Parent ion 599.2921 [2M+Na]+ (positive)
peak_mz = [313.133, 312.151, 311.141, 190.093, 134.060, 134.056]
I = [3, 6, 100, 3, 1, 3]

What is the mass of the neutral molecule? 288.1508. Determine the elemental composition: C13H24N2O3S. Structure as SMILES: CCCCS(=O)(=O)N1CCCC(N2CCCC2=O)C1. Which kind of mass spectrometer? Bruker timsTOF Pro 2. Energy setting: 60 eV. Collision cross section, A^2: 236.1.
